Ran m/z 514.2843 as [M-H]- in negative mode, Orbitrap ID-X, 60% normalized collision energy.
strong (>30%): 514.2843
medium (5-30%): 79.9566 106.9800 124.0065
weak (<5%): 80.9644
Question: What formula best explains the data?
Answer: C26H45NO7S
Question: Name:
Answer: Taurocholic acid
Question: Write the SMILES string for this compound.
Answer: CC(CCC(=O)NCCS(=O)(=O)O)C1CCC2C3C(O)CC4CC(O)CCC4(C)C3CC(O)C12C
